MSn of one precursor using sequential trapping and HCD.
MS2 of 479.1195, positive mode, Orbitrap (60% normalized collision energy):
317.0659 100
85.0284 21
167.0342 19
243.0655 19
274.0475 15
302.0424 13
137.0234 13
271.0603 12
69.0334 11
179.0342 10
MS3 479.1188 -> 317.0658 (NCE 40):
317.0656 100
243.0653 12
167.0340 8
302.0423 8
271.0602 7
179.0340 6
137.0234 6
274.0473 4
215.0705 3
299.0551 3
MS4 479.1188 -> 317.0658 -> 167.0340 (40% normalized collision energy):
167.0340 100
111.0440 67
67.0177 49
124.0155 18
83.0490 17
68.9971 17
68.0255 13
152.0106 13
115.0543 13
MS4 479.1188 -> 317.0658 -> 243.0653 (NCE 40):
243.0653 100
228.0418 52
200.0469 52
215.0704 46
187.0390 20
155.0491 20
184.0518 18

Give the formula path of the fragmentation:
C22H23O12+ -(C6H10O5)-> C16H13O7+ -(C2H2O3)-> C14H11O4+
{"adduct": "[M+H]+", "formula": "C22H22O12", "class": "Phenylpropanoids and polyketides > Flavonoids > Flavonoid glycosides", "smiles": "COc1cc(O)c2c(=O)c(OC3OC(CO)C(O)C(O)C3O)c(-c3ccc(O)c(O)c3)oc2c1", "name": "Rhamnetin 3-O-"}
